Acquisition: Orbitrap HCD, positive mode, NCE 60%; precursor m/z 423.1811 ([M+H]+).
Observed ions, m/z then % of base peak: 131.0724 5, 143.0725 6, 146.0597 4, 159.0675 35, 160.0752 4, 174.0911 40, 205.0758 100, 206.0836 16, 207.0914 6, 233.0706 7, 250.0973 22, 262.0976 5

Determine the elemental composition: C26H22N4O2. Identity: N-[2-(5-METHOXY-1H-INDOL-3-YL)ETHYL]-2-(PYRIDIN-2-YL)QUINOLINE-4-CARBOXAMIDE. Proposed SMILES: C(=O)(NCCc1c[nH]c2ccc(OC)cc12)c1cc(-c2ccccn2)nc2ccccc12.
